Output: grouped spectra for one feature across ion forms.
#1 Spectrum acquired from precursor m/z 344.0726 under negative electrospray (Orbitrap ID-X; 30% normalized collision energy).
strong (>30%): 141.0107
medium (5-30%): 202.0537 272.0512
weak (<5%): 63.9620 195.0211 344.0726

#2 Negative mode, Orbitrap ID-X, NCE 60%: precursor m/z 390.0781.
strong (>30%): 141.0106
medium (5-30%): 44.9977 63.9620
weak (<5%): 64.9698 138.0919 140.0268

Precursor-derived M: 345.0799 from 344.0726 as [M-H]-; 345.0799 from 390.0781 as [M+HCOO]-.
1. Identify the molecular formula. C15H20ClNO4S
2. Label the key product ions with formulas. from the [M+HCOO]- precursor, 141.0106 C7H6ClO-; 63.9620 O2S-
3. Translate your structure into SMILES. Cc1ccc(Cl)c(OC(C)C(=O)NC2CCS(=O)(=O)CC2)c1
